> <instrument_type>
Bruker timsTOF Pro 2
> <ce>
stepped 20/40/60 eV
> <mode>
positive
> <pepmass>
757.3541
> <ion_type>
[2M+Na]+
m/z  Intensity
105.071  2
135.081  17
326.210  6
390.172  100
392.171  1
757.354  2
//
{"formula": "C19H29NO4S", "fragments": "390.172 C19H29NNaO4S+; 135.081 C9H11O+", "name": "2-[(2-methoxy-5-methylphenyl)methanesulfonyl]-N-methyl-N-(2-methylcyclohexyl)acetamide", "smiles": "COc1ccc(C)cc1CS(=O)(=O)CC(=O)N(C)C1CCCCC1C"}
